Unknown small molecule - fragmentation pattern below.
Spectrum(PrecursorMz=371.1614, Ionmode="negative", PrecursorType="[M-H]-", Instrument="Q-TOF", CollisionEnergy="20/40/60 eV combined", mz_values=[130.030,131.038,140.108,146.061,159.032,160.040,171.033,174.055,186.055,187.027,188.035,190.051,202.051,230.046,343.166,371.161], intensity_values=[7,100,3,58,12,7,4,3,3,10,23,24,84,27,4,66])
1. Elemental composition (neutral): C20H24N2O5
2. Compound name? 2-(octahydro-2H-1,4-benzoxazin-4-yl)-2-oxoethyl 6-methoxy-1H-indole-2-carboxylate
3. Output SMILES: COc1ccc2cc(C(=O)OCC(=O)N3CCOC4CCCCC43)[nH]c2c1
